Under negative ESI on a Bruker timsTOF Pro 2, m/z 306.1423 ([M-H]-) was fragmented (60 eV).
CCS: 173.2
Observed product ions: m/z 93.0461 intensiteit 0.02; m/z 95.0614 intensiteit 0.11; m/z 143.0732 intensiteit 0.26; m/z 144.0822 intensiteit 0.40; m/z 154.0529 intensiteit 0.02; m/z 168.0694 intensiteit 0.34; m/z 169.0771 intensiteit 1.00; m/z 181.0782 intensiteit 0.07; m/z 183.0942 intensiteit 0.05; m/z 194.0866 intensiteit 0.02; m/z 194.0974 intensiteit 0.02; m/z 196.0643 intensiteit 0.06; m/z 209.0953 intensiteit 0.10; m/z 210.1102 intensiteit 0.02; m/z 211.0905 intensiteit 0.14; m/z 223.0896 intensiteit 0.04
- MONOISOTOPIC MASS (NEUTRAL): 307.1496
- Best-matching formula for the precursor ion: C16H18F2N3O-
- What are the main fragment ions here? 169.0771 C11H9N2-, 168.0694 C11H8N2-, 144.0822 C10H10N-, 143.0732 C10H9N-, 95.0614 C5H7N2-
- Which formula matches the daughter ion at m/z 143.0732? C10H9N-
- Loss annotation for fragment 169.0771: C5H9F2NO
- Which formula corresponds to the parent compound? C16H19F2N3O
- RDBE: 8
- Groups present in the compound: amide; secondary amine; benzene ring; indole; piperazine
- What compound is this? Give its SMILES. Cc1cc(C)c2cc(C(=O)N3CCNCC3C(F)F)[nH]c2c1
